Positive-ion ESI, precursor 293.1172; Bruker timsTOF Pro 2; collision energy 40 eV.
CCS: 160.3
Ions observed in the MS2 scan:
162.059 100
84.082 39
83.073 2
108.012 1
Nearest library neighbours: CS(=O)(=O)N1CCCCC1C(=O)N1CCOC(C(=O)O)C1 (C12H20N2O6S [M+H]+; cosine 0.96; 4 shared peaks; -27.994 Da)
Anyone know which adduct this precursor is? [M+H]+
Monoisotopic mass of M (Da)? 292.1093
What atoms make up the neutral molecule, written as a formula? C11H20N2O5S
Any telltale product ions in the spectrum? 84.082 = tetrahydropyridinium (piperidine type)
What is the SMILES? CC(CNC(=O)C1CCCCN1S(C)(=O)=O)C(=O)O
Compound: 3-[(1-methanesulfonylpiperidin-2-yl)formamido]-2-methylpropanoic acid
